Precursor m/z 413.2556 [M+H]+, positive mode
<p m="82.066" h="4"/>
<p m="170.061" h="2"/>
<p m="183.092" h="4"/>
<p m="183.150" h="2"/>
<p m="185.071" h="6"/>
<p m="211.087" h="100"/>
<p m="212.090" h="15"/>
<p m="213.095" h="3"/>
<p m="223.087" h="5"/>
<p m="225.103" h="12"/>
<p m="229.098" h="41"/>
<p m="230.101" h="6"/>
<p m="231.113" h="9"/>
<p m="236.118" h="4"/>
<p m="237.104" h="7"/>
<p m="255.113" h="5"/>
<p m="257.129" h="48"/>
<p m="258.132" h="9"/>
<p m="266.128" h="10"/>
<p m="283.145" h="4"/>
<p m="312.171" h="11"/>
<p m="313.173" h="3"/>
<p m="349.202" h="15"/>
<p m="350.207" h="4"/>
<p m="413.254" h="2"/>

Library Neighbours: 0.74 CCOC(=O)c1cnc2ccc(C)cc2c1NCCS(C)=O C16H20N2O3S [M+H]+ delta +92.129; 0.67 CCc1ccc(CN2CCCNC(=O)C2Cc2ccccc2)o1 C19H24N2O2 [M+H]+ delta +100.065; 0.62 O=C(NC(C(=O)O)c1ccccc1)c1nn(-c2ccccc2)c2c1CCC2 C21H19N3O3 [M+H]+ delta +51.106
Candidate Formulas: C23H32N4O3 (+2.1 ppm), C20H33F5N2O (-7.2 ppm), C19H36N6S2 (+9.8 ppm); 62 CHNOPSFCl formulas within 10 ppm
Formula: C23H32N4O3
Smiles: CCOC(=O)c1c(N2CCN(CC(=O)NC(C)CC)CC2)nc2ccccc2c1C
Name: ethyl 2-(4-{[(butan-2-yl)carbamoyl]methyl}piperazin-1-yl)-4-methylquinoline-3-carboxylate
Instrument: Bruker timsTOF Pro 2
Collision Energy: 40 eV
Ccs: 202.3
